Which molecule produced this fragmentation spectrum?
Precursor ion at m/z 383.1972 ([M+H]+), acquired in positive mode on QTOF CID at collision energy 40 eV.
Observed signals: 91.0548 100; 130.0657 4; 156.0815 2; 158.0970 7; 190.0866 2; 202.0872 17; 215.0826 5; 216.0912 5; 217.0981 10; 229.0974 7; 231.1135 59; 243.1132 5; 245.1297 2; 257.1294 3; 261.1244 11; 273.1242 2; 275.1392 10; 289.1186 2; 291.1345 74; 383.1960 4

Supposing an [M+H]+ ion, M works out to 383.1972 - 1.0073 = 382.1899 Da.
Note: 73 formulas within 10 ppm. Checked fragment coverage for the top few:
C19H27FN2O5 -1.2 ppm, 93%
C22H26N2O4 +1.7 ppm, 98%
C18H30F3O3P +3.8 ppm, 88%
C17H27ClN6O2 +4.0 ppm, 98%
C16H27N6O3P +4.4 ppm, 100%
Result: C22H26N2O4 (+1.7 ppm, RDBE 11). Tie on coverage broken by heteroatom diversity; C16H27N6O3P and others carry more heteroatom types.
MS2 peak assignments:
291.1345 C15H19N2O4+, loss of toluene (C7H8)
275.1392 C15H19N2O3+, loss of C7H8O
261.1244 C14H17N2O3+, loss of C8H10O
231.1135 C13H15N2O2+, loss of C9H12O2
229.0974 C13H13N2O2+, loss of C9H14O2
217.0981 C12H13N2O2+, loss of C10H14O2
202.0872 C12H12NO2+, loss of C10H15NO2
158.0970 C11H12N+, loss of C11H15NO4
91.0548 C7H7+, loss of C15H20N2O4; benzyl/tropylium
Everything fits O=C1OCCN1c1cccc2c1CCN(CC(O)COCc1ccccc1)C2, a C22H26N2O4 molecule.
Record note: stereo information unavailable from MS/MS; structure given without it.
